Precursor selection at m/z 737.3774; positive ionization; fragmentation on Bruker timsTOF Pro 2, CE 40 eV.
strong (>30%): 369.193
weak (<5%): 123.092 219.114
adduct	[2M+H]+
formula	C20H24N4O3
fragments	369.193 C20H25N4O3+; 219.114 C12H15N2O2+; 123.092 C7H11N2+
smiles	Cc1n[nH]c(C)c1C(C)C(=O)N1CCc2c(cccc2N2CCOC2=O)C1
